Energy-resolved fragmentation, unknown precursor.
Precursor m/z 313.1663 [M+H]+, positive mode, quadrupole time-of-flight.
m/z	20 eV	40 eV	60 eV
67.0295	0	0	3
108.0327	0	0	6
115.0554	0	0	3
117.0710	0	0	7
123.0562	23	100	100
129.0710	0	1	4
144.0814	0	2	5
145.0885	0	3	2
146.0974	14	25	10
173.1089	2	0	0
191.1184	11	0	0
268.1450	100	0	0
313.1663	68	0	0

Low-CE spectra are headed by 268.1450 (C16H18N3O+); high-CE spectra are headed by 123.0562 (C6H7N2O+).
{"fragments": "268.1450 C16H18N3O+, 191.1184 C11H15N2O+, 146.0974 C10H12N+, 123.0562 C6H7N2O+", "formula": "C17H20N4O2", "smiles": "C1N(C(=O)c2cc(CC)n[nH]2)CCC1(C(N)=O)c1ccccc1"}
